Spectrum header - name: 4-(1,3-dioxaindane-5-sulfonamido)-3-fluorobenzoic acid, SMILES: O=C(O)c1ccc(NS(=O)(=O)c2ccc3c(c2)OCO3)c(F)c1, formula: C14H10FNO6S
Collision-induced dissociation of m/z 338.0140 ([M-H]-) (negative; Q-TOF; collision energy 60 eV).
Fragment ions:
{"ms2": [[88.0193,18],[89.0272,45],[90.0353,14],[92.0271,8],[93.0346,12],[109.0337,18],[110.0417,100],[181.0538,13]]}
CCS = 172.3
